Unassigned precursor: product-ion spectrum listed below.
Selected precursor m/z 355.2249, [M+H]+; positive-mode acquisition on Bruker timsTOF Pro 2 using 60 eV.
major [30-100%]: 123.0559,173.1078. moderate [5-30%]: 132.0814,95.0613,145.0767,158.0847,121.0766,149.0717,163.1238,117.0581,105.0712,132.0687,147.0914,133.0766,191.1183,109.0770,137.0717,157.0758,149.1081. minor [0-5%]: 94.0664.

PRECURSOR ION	C19H27N6O+
FRAGMENTS	173.1078 C11H13N2+; 132.0814 C9H10N+; 123.0559 C6H7N2O+
FORMULA	C19H26N6O
RDBE	10
SMILES	Cn1cc(C(=O)N2CCCC2c2ccc(N)nn2)c(C2CCCCC2)n1
NAME	6-[1-(3-cyclohexyl-1-methyl-1H-pyrazole-4-carbonyl)pyrrolidin-2-yl]pyridazin-3-amine
